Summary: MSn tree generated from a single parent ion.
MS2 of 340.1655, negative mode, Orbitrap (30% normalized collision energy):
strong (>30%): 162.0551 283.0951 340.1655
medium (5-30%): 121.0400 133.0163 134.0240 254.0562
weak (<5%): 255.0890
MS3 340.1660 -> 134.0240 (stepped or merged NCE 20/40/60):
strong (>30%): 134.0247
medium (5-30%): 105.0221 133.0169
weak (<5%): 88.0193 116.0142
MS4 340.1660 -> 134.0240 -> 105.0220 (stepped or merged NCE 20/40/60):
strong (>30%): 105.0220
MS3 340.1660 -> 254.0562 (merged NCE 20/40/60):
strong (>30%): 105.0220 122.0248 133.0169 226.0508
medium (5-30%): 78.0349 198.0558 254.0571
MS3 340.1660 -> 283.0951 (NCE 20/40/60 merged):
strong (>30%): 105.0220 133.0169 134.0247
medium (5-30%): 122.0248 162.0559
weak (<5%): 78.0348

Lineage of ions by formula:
C19H22N3O3- -(C6H14)-> C13H8N3O3-
C19H22N3O3- -(C4H9)-> C15H13N3O3-
Question: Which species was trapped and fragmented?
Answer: [M-H]-
Question: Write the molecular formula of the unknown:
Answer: C19H23N3O3
Question: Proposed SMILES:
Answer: CCCCOc1ccc(C=NNC(=O)c2cccnc2)cc1OCC
